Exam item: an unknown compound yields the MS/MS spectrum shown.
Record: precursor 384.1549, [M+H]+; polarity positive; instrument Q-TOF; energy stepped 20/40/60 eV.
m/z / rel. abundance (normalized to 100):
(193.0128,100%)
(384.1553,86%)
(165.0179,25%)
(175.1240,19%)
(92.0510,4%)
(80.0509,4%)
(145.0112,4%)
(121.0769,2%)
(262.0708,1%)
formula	C21H22FN3OS
smiles	c1(F)cccc2sc(C(=O)NC3CCN(Cc4ccncc4)CC3)c(C)c12
